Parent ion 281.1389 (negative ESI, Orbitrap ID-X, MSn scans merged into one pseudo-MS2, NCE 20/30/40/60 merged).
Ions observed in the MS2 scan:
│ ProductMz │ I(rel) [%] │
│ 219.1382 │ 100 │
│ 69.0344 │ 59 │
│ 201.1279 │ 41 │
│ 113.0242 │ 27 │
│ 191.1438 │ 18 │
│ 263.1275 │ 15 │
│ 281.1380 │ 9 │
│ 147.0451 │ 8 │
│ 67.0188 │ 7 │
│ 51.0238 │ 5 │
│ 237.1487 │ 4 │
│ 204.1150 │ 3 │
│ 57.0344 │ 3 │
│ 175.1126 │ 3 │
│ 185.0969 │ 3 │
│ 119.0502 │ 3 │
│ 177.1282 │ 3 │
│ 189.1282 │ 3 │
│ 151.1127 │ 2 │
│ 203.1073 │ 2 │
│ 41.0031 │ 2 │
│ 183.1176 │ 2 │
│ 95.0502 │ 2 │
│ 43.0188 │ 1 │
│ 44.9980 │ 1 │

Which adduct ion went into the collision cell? [M-H]-. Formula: C15H22O5. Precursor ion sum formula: C15H21O5-. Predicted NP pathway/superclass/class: Terpenoids; Sesquiterpenoids. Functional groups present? lactone; alcohol. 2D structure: CC1(C)CC2C(O)C3=C(CC(C)(O)C2C1)C(=O)OC3O. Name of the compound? Lactarolide a.
